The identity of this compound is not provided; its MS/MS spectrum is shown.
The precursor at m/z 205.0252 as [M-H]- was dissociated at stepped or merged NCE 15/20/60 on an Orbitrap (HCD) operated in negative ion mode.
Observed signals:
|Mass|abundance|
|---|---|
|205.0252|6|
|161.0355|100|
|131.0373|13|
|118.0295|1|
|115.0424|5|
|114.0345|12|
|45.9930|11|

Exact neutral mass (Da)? 206.0328
Assigned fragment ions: 161.0355 C8H5N2O2-, 131.0373 C8H5NO-, 115.0424 C8H5N-, 114.0345 C8H4N-, 45.9930 NO2-
Which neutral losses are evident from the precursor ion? CO2 (carbon dioxide) to 161.0355
Anyone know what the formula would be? C9H6N2O4
Substructure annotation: carboxylic acid; nitro; benzene ring; indole
Inferred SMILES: O=C(O)c1cc2cccc([N+](=O)[O-])c2[nH]1
Compound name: 7-Nitroindole-2-carboxylic acid
